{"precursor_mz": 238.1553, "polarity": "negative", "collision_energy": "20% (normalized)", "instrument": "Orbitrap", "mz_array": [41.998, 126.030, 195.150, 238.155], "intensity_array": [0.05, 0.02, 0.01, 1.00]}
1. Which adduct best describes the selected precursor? [M-H]-
2. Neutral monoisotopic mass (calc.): 239.1634
3. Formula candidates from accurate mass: C7H22ClN7 (+0.2 ppm), C12H21N3O2 (-3.3 ppm)
4. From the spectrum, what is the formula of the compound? C12H21N3O2
5. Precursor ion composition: C12H20N3O2-
6. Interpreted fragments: 41.998 CNO-
7. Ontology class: Diazines / Pyrimidines and pyrimidine derivatives
8. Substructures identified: pyrimidine, long alkyl chain
9. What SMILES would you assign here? CCCCCCCCNc1cc(=O)[nH]c(=O)[nH]1
